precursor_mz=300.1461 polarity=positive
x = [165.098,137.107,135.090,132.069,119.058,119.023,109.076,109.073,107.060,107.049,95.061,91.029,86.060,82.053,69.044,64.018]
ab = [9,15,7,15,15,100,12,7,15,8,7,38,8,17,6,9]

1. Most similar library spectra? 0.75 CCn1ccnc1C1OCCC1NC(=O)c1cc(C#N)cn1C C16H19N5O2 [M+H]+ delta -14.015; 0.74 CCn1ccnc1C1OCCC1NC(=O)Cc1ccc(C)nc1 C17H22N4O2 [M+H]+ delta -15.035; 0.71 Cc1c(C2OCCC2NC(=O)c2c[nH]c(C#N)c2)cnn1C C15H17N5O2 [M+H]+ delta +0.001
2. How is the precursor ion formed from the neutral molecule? [M+H]+
3. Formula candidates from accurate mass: C15H17N5O2 (+2.0 ppm), C10H18ClN9 (+4.9 ppm), C9H22ClN5O4 (+9.3 ppm); 25 CHNOPSFCl formulas within 10 ppm
4. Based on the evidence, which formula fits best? C15H17N5O2
5. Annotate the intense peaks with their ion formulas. 119.023 C6H3N2O+, 91.029 C5H3N2+, 82.053 C4H6N2+
6. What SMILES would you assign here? CCn1ccnc1C1OCCC1NC(=O)c1c[nH]c(C#N)c1
7. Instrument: Bruker timsTOF Pro 2
8. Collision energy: 60 eV
9. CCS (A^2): 174.7
